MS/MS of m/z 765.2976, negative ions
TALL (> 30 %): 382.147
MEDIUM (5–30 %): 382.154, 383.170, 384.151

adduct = [2M-H]-
formula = C17H25N3O5S
instrument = Bruker timsTOF Pro 2
collision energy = 20 eV
ccs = 270.9
